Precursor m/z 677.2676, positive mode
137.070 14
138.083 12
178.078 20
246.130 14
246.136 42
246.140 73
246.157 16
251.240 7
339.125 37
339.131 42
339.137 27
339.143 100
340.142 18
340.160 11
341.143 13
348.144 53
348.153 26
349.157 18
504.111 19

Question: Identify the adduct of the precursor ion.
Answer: [2M+H]+
Question: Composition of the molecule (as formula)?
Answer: C16H22N2O4S
Question: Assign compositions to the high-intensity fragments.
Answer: 339.137 C16H23N2O4S+; 137.070 C7H9N2O+
Question: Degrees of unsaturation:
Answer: 7
Question: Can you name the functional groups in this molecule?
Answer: amide; methoxy; aniline nitrogen; sulfonamide; benzene ring
Question: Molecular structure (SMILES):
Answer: CCS(=O)(=O)Nc1ccc(NC(=O)CC2C=CCC2)cc1OC
Question: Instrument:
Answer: Bruker timsTOF Pro 2
Question: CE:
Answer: 20/40/60 eV combined
Question: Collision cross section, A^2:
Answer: 254.3
